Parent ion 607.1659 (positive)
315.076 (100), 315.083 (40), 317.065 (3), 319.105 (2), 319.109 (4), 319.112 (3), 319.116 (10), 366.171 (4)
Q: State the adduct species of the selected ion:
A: [2M+Na]+
Q: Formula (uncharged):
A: C14H16N2O3S
Q: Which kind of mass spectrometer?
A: Bruker timsTOF Pro 2
Q: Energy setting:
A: 40 eV
Q: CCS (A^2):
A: 259.0
